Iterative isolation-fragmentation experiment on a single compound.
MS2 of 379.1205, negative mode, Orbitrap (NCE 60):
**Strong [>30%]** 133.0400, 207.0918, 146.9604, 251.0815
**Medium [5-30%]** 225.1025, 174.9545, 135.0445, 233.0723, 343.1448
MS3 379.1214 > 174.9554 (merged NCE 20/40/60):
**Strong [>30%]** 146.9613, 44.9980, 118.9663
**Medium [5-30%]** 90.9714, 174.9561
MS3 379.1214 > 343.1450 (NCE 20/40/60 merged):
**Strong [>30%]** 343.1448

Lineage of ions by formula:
C22H20ClN2O2- -(ClH)-> C22H19N2O2-
adduct	[M+Cl]-
formula	C22H20N2O2
smiles	Cc1ccccc1C(=O)Nc1ccccc1NC(=O)c1ccccc1C
